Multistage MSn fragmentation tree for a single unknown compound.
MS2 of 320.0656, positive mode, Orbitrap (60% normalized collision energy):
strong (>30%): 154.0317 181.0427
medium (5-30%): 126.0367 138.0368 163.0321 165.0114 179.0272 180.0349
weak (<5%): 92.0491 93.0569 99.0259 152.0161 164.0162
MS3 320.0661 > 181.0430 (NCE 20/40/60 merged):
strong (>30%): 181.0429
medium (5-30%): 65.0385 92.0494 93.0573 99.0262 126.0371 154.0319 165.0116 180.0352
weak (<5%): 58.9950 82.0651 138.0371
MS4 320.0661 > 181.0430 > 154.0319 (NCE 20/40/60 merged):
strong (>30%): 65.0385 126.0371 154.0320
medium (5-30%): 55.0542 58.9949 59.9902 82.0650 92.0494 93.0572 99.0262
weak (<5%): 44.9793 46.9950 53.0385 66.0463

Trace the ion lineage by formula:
C15H12F2N3OS+ -(C7H3F2N)-> C8H9N2OS+ -(CHN)-> C7H8NOS+
ADDUCT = [M+H]+
FORMULA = C15H11F2N3OS
SMILES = c1ccc(F)c(C=Nn2cnc3sc(C)c(C)c3c2=O)c1F
